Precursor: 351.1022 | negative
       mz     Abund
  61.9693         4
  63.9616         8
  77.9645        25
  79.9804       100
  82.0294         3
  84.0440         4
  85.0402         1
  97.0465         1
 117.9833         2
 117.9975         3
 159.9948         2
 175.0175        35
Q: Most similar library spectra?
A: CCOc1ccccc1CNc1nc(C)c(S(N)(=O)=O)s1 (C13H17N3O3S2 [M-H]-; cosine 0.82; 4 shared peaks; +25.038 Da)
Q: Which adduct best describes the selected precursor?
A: [M-H]-
Q: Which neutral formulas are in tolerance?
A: C16H20N2O5S (+0.5 ppm), C17H22ClN2O2P (-3.6 ppm), C15H25ClO5S (-4.7 ppm), C18H21ClO5 (+4.9 ppm); 103 CHNOPSFCl formulas within 10 ppm
Q: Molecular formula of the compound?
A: C16H20N2O5S
Q: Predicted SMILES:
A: Cc1ccc(CC(CNS(=O)(=O)c2c(C)noc2C)C(=O)O)cc1
Q: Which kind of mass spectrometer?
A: Bruker timsTOF Pro 2
Q: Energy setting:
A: 60 eV
Q: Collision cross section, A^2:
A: 189.3
